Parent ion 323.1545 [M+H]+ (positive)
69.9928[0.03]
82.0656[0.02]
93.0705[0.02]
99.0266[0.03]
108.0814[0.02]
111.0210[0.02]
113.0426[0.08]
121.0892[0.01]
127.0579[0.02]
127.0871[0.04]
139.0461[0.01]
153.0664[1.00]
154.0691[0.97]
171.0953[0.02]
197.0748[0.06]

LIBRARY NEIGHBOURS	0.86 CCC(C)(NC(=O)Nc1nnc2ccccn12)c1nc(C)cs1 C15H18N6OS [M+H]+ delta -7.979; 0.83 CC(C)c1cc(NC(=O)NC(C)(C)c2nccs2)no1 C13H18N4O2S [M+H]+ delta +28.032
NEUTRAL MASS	322.1463
CANDIDATE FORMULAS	C23H18N2 (+0.7 ppm), C15H22N4O2S (+2.7 ppm), C10H23ClN8S (+5.4 ppm), C12H20F2N4O4 (+6.1 ppm); 39 CHNOPSFCl formulas within 10 ppm
FORMULA	C15H22N4O2S
FRAGMENTS	197.0748 C9H13N2OS+; 154.0691 C8H12NS+; 153.0664 C7H9N2O2+; 127.0871 C6H11N2O+
SMILES	CC(C)c1cc(NC(=O)NCc2nc(C(C)(C)C)cs2)no1
INSTRUMENT	Bruker timsTOF Pro 2
COLLISION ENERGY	40 eV
CCS	183.5
